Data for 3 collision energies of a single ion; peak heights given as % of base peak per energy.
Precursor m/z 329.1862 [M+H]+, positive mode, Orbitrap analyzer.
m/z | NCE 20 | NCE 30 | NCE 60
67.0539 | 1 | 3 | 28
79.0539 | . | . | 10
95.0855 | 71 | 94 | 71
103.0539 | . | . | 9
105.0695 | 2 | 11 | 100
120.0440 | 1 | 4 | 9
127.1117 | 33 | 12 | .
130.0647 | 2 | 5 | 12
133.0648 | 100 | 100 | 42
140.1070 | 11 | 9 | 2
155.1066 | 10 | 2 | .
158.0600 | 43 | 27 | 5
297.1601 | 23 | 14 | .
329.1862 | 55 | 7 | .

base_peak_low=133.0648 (C9H9O+); base_peak_high=105.0695 (C8H9+)
1. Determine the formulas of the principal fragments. 297.1601 C18H21N2O2+, 158.0600 C10H8NO+, 133.0648 C9H9O+, 127.1117 C8H15O+, 105.0695 C8H9+, 95.0855 C7H11+, 79.0539 C6H7+, 67.0539 C5H7+
2. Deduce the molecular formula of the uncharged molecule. C19H24N2O3
3. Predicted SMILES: COCCC1(c2nc(C3CCOc4ccccc43)no2)CCCC1
